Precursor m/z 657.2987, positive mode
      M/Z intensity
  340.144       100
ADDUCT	[2M+Na]+
FORMULA	C17H20FN3O2
PRECURSOR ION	C34H40F2N6NaO4+
INSTRUMENT	Bruker timsTOF Pro 2
COLLISION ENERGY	stepped 20/40/60 eV
CCS	252.5
